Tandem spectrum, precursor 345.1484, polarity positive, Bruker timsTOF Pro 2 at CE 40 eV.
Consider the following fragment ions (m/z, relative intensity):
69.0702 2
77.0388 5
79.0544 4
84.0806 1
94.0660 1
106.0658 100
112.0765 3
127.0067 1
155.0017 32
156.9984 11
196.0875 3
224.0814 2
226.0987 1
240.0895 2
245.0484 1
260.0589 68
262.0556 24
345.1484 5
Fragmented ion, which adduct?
[M+H]+
Formula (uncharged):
C18H21ClN4O
Propose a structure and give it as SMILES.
Cc1ccc(CNc2ncc(C(=O)N3CCCCC3)cc2Cl)cn1
